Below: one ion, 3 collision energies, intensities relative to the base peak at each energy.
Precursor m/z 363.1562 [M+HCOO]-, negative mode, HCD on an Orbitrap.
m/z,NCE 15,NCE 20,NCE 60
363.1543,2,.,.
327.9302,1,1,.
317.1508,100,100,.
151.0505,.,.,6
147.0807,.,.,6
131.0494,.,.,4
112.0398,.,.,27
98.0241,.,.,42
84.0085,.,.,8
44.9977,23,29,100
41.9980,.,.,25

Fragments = 317.1508 C17H21N2O4-; 112.0398 C5H6NO2-; 98.0241 C4H4NO2-; 41.9980 CNO-
Formula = C17H22N2O4
Smiles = CC(O)(CCc1ccccc1)CNC(=O)CN1C(=O)CCC1=O
Name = 2-(2,5-dioxopyrrolidin-1-yl)-N-(2-hydroxy-2-methyl-4-phenylbutyl)acetamide
